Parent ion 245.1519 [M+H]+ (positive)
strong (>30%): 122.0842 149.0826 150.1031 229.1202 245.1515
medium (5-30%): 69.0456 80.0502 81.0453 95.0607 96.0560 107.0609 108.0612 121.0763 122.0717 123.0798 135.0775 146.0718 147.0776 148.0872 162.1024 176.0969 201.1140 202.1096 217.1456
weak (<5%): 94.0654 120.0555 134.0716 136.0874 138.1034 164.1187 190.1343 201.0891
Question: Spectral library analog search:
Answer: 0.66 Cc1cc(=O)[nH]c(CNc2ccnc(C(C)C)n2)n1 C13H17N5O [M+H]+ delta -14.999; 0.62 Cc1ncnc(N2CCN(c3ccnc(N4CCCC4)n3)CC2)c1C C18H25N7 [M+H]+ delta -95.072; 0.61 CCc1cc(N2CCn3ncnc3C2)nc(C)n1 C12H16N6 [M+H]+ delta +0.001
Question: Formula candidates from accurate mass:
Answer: C12H16N6 (+4.0 ppm), C6H18F2N6O2 (-5.4 ppm), C11H20N2O4 (+9.5 ppm); 9 CHNOPSFCl formulas within 10 ppm
Question: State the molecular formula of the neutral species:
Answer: C12H16N6
Question: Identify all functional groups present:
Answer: pyrimidine
Question: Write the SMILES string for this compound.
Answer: CC(C)c1nccc(N2CCn3ncnc3C2)n1
Question: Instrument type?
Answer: Bruker timsTOF Pro 2
Question: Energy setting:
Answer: 40 eV
Question: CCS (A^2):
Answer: 160.4
